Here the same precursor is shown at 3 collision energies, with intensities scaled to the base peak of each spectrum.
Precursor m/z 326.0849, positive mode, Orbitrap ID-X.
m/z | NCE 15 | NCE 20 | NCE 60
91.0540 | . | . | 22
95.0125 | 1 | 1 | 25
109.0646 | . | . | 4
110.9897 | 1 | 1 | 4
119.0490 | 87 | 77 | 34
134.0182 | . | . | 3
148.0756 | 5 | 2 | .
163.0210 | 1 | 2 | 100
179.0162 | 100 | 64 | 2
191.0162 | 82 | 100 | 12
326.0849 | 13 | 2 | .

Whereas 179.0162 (C9H7O2S+) is the most intense fragment under gentle conditions, 163.0210 (C9H7OS+) prevails under harsh ones.
How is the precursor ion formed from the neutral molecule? [M+H]+
Assign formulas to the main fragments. 191.0162 C10H7O2S+, 179.0162 C9H7O2S+, 163.0210 C9H7OS+, 119.0490 C8H7O+, 95.0125 C5H3O2+, 91.0540 C7H7+
Which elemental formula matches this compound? C18H15NO3S
Enter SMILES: Cc1ccccc1C(=O)NCc1ccc(C(=O)c2ccco2)s1
